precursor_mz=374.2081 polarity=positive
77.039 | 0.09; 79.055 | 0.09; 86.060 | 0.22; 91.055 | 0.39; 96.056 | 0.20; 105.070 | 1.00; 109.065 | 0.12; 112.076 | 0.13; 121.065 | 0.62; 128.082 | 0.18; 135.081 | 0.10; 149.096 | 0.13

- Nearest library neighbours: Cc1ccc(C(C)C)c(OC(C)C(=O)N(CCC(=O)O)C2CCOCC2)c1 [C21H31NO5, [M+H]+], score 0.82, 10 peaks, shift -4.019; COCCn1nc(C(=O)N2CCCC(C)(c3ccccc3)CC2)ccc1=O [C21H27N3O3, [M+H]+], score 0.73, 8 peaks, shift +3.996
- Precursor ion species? [M+H]+
- What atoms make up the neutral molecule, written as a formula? C20H27N3O4
- Label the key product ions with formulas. 105.070 C8H9+; 91.055 C7H7+; 86.060 C4H8NO+
- Diagnostic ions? 91.055 = benzyl/tropylium, 77.039 = phenyl
- SMILES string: Cc1ccc(C(C)C)c(OC(C)C(=O)N2CCOC(c3noc(C)n3)C2)c1
- Instrument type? Bruker timsTOF Pro 2
- CE: 60 eV
- CCS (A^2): 188.2
